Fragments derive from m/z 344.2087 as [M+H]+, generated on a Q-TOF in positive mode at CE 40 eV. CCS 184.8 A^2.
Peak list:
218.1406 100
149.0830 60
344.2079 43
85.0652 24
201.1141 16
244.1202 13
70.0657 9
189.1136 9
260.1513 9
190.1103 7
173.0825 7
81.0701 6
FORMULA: C18H25N5O2
SMILES: c12ccc(NC3CCN(C(=O)CC4CCCCO4)C3)nn1cc(C)n2
